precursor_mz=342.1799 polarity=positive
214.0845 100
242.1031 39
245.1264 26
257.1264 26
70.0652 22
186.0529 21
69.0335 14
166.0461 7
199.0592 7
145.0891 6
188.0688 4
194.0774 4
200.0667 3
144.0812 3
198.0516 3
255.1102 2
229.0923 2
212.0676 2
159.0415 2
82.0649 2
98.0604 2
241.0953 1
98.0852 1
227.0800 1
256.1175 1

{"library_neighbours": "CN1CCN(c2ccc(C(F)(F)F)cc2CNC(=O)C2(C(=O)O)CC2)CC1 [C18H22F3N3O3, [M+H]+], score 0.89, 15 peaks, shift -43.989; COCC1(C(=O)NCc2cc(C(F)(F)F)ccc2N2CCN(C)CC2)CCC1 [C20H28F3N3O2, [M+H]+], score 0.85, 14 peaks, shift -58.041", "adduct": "[M+H]+", "candidate_formulas": "C11H27N5O5S (-2.0 ppm), C13H28ClN3O5 (+2.6 ppm), C17H22F3N3O (+3.3 ppm), C11H25ClFN7O2 (-4.7 ppm), C12H29ClN5O2P (-6.2 ppm); 40 CHNOPSFCl formulas within 10 ppm", "formula": "C17H22F3N3O", "rdbe": "7", "groups": "amide, tertiary amine, aniline nitrogen, benzene ring, piperazine, trifluoromethyl", "smiles": "CN1CCN(c2ccc(C(F)(F)F)cc2CNC(=O)C2CC2)CC1", "name": "N-{[2-(4-methylpiperazin-1-yl)-5-(trifluoromethyl)phenyl]methyl}cyclopropanecarboxamide", "instrument": "Bruker timsTOF Pro 2", "collision_energy": "40 eV", "ccs": "176.2"}
